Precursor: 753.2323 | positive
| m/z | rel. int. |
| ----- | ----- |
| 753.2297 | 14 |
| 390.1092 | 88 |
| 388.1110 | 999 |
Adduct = [2M+Na]+
Formula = C17H20FN3O3S
Instrument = Bruker timsTOF Pro 2
Collision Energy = 20/40/60 eV combined
Ccs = 263.2
